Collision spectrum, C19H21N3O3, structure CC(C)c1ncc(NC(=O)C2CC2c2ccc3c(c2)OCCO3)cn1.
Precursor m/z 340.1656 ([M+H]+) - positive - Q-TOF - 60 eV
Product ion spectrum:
77.0393 = 10 (C6H5+), 91.0546 = 22 (C7H7+), 95.0608 = 10, 103.0545 = 49 (C8H7+), 119.0495 = 29 (C8H7O+), 122.0717 = 73 (C6H8N3+), 123.0794 = 100 (C8H11O+), 131.0495 = 48 (C9H7O+), 138.1029 = 82 (C7H12N3+), 148.0508 = 13 (C7H6N3O+), 149.0592 = 14 (C9H9O2+), 160.0523 = 11 (C8H6N3O+), 164.0823 = 9 (C8H10N3O+), 174.0668 = 10 (C9H8N3O+), 175.0753 = 21 (C11H11O2+), 185.0603 = 18 (C12H9O2+)
Ion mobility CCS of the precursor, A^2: 195.9
